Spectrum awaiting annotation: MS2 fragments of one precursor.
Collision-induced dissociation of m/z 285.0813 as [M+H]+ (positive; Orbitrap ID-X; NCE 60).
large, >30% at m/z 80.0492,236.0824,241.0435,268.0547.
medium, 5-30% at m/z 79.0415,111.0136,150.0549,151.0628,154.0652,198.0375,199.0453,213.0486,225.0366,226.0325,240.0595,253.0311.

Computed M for [M+H]+: 285.0813 - 1.0073 = 284.0740
Within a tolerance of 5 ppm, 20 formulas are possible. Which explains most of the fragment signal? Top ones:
C9H15F2N2O4P +1.0 ppm, 86%
C8H11F3N4O4 +2.8 ppm, 86%
C14H12N4OS +3.0 ppm, 95%
Alternative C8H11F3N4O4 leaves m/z 111.0136 unexplained; C14H12N4OS annotates it as C5H5NS+.
The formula C14H12N4OS best accounts for the observed fragments, at +3.0 ppm and RDBE 11.
Peak-by-peak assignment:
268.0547 C14H10N3OS+, loss of ammonia (H3N)
253.0311 C13H7N3OS+, loss of CH6N
240.0595 C13H10N3S+, loss of CH3NO
111.0136 C5H5NS+, loss of C9H8N3O
80.0492 C5H6N+, loss of C9H7N3OS
79.0415 C5H5N+, loss of C9H8N3OS
Interpreted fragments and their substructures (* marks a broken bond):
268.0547 *c1nc(=O)c2c(Sc3ccncc3)c(C)ccc2[nH]1
253.0311 *c1nc(=O)c2c(Sc3ccncc3)c(*)ccc2[nH]1
111.0136 *Sc1ccncc1
80.0492 *c1ccncc1
Predicted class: Diazanaphthalenes / Benzodiazines
Conclusion: Nolatrexed, C14H12N4OS, Cc1ccc2[nH]c(N)nc(=O)c2c1Sc1ccncc1.
